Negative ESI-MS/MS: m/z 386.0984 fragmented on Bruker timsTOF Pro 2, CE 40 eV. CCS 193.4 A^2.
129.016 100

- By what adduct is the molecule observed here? [M+HCOO]-
- what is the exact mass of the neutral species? 341.1010
- Elemental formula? C15H17F2N3O2S
- Precursor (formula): C16H18F2N3O4S-
- DBE: 8
- Structure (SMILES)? Cc1nc(CNC(=O)NCCOc2ccc(F)cc2F)sc1C
- Name: 1-[2-(2,4-difluorophenoxy)ethyl]-3-[(4,5-dimethyl-1,3-thiazol-2-yl)methyl]urea
